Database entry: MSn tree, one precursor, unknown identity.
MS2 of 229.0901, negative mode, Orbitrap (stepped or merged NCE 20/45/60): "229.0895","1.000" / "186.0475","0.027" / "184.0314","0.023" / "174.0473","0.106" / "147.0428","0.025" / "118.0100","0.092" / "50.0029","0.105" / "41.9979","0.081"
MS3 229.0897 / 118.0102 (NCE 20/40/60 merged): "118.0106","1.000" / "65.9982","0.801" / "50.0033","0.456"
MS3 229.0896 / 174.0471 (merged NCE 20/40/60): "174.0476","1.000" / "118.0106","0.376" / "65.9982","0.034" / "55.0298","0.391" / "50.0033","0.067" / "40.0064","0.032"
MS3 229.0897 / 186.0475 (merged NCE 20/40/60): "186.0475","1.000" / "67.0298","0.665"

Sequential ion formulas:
C9H11F2N4O-, minus C2H5N gives C7H6F2N3O-
By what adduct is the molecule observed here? [M-H]-
Formula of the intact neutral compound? C9H12F2N4O
Which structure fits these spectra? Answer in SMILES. O=c1cc(C(F)F)[nH]c(N2CCNCC2)n1
